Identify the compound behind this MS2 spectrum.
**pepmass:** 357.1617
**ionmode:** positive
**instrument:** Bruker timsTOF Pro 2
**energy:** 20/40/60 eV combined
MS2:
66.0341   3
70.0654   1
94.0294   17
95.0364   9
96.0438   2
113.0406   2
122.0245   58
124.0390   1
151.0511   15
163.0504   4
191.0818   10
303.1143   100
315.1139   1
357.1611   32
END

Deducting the [M+H]+ adduct from the precursor gives 357.1617 - 1.0073 = 356.1544 Da.
The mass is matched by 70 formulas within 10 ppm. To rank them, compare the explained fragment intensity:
C15H25ClN6S -1.6 ppm, 100%
C20H21FN2O3 +2.3 ppm, 100%
C15H22ClFN6O +4.7 ppm, 100%
C14H22FN6O2P +5.2 ppm, 100%
C12H20N8O5 -3.5 ppm, 99%
Same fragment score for C20H21FN2O3 and C15H25ClN6S; reported formula C20H21FN2O3 (error +2.3 ppm, RDBE 11).
The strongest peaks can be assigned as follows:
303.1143 C16H16FN2O3+, loss of C4H6
191.0818 C10H11N2O2+, loss of C10H11FO
163.0504 C8H7N2O2+, loss of C12H15FO
95.0364 C5H5NO+, loss of C15H17FNO2
66.0341 C4H4N+, loss of C16H18FNO3
Structure: O=C(c1ccnc(OC2CCC2)c1)N1CCC(Oc2cccc(F)c2)C1 (C20H21FN2O3).
